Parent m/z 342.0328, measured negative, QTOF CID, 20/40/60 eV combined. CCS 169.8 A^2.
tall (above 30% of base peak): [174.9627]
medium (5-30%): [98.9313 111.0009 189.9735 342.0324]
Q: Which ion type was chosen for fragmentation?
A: [M-H]-
Q: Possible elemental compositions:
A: C16H7F2N3O4 (-1.1 ppm), C13H14ClN3O4S (+2.1 ppm), C15H10F4NO2P (+4.5 ppm), C7H16ClF2N3O6S (-4.6 ppm); 116 CHNOPSFCl formulas within 10 ppm
Q: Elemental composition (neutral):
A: C13H14ClN3O4S
Q: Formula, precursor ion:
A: C13H13ClN3O4S-
Q: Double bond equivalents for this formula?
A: 8
Q: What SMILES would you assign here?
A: Cc1c(C(NS(=O)(=O)c2ccccc2Cl)C(=O)O)cnn1C
